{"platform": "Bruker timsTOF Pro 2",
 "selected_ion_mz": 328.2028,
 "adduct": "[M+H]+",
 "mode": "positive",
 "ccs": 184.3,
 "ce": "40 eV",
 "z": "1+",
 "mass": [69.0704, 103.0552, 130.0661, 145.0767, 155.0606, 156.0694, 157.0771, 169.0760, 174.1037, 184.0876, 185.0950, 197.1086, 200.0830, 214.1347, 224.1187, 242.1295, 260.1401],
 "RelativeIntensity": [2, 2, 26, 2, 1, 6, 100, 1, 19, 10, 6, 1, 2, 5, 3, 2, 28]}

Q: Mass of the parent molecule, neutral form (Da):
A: 327.1947
Q: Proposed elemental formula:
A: C19H25N3O2
Q: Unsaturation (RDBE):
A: 9
Q: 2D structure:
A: CCC(OC1CCCC1)C(=O)NCc1ccccc1-n1ccnc1
